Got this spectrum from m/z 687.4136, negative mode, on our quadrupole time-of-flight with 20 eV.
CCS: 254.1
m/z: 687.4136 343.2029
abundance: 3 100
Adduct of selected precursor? [2M-H]-. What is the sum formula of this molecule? C20H28N2O3. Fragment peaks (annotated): 343.2029 C20H27N2O3-.
